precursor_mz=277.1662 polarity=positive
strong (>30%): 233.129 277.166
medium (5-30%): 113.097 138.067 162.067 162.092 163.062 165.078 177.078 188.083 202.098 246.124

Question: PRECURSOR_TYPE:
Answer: [M+H]+
Question: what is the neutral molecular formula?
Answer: C14H20N4O2
Question: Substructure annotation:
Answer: pyrimidine
Question: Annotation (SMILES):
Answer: Cc1noc2ncnc(N(C)CCC3CCOCC3)c12
Question: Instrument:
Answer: Bruker timsTOF Pro 2
Question: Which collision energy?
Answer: 20/40/60 eV combined
Question: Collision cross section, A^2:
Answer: 168.5
